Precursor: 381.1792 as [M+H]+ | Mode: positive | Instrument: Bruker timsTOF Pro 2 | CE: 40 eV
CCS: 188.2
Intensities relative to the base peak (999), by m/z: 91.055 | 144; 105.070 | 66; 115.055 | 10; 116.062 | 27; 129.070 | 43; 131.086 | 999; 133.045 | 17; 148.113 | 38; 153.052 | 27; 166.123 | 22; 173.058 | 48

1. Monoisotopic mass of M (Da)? 380.1712
2. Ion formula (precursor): C20H24F3N2O2+
3. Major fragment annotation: 173.058 C9H8F3+; 131.086 C10H11+; 105.070 C8H9+
4. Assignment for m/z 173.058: C9H8F3+
5. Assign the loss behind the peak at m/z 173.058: C11H16N2O2
6. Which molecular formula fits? C20H23F3N2O2
7. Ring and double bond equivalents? 9
8. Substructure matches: alcohol, urea, benzene ring, trifluoromethyl
9. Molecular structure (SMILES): CC(NC(=O)NCC(O)CCc1ccccc1)c1ccc(C(F)(F)F)cc1
10. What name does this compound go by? 3-(2-hydroxy-4-phenylbutyl)-1-[(1R)-1-[4-(trifluoromethyl)phenyl]ethyl]urea
